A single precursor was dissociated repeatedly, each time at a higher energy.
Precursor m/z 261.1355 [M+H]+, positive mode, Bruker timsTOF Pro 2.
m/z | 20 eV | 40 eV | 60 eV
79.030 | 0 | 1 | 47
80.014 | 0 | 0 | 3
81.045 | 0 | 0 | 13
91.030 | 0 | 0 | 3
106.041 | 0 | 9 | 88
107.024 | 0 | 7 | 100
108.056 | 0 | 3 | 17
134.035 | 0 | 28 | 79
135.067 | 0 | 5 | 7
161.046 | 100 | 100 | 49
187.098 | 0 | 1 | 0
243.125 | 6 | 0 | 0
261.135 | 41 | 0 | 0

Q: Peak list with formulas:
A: 161.046 C7H5N4O+
Q: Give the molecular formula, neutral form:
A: C13H16N4O2
Q: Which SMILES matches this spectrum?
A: CC(O)(C(=O)Nc1ccc2nncn2c1)C1CCC1
